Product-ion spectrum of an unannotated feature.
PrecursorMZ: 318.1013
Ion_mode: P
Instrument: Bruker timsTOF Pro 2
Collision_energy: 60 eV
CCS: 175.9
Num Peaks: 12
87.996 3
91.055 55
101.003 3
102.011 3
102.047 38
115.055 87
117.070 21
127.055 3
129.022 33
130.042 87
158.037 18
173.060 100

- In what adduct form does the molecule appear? [M+H]+
- MONOISOTOPIC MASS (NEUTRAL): 317.0931
- What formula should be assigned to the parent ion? C16H17ClN3O2+
- Major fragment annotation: 173.060 C11H9O2+, 129.022 C5H6ClN2+, 115.055 C9H7+, 102.047 C8H6+, 91.055 C7H7+
- Note: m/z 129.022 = C5H6ClN2+
- Top-ranked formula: C16H16ClN3O2
- Propose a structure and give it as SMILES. CCc1ccc2occ(C(=O)NCc3nn(C)cc3Cl)c2c1
- Chemical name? N-[(4-chloro-1-methyl-1H-pyrazol-3-yl)methyl]-5-ethyl-1-benzofuran-3-carboxamide
